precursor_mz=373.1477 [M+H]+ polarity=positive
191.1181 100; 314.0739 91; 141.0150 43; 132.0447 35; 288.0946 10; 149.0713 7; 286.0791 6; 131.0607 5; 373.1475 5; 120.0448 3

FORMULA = C19H18F2N4O2
GROUPS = amide; aniline nitrogen; benzene ring; aryl fluoride
SMILES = CC(C)NC(=O)c1ccccc1NCc1noc(-c2ccc(F)cc2F)n1
INSTRUMENT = Bruker timsTOF Pro 2
COLLISION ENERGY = 20 eV
CCS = 188.8
